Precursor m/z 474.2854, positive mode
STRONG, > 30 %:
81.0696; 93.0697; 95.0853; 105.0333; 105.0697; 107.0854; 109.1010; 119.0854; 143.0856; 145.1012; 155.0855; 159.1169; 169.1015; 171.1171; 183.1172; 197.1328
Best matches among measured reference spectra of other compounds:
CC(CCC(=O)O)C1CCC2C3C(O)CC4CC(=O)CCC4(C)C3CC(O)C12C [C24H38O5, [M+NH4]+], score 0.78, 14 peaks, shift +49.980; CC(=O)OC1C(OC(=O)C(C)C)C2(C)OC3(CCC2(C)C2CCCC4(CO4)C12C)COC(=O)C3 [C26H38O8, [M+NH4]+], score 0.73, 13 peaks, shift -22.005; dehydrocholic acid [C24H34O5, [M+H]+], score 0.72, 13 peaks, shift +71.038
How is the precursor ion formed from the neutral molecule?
[M+NH4]+
Empirical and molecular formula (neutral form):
C27H36O6
Chemotaxonomic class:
Lipids and lipid-like molecules > Prenol lipids > Diterpenoids
How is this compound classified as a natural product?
Terpenoids; Diterpenoids; Labdane diterpenoids
Structure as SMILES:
C=C1C(O)C(OC(=O)c2ccccc2)C2C(C)(C(=O)O)CCCC2(C)C1CCC(C)=CCO
Instrument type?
Orbitrap ID-X
Which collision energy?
NCE 60
